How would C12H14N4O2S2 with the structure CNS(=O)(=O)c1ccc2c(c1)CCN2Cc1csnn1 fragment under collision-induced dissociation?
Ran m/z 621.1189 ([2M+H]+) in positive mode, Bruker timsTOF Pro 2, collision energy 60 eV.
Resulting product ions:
216.061; 0.48
213.069; 1.00 = C9H13N2O2S+
182.029; 0.26
156.080; 0.41
